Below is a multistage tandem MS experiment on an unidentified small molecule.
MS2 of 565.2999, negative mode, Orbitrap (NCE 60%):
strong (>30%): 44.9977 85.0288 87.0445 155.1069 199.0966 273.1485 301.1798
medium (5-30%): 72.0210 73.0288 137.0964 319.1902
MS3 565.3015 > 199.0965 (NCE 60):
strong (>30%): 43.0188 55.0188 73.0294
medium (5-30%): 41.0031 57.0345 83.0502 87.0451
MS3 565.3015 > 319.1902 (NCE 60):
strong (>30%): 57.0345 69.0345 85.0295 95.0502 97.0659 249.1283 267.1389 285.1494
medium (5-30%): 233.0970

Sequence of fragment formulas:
C30H45O10- -(C20H30O6)-> C10H15O4-
C30H45O10- -(C11H18O6)-> C19H27O4-
{"adduct": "[M+HCOO]-", "formula": "C29H44O8", "smiles": "CC12CC(O)C(O)CC1C(=O)C=C1C2CCC2(C)C(C(C)(O)C(O)CC3C(C)OC(=O)C3C)CCC12O", "name": "Cyasterone"}
